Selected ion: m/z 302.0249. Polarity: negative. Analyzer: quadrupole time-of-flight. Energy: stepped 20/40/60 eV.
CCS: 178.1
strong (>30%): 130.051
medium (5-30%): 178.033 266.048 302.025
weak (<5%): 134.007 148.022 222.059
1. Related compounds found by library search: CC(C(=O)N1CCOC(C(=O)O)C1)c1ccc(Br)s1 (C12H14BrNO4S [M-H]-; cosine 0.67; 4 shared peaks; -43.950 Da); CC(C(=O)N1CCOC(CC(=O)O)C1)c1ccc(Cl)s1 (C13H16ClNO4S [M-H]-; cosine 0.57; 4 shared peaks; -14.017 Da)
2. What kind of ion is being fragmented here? [M-H]-
3. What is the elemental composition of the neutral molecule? C12H14ClNO4S
4. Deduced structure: CC(C(=O)N1CCOC(C(=O)O)C1)c1ccc(Cl)s1
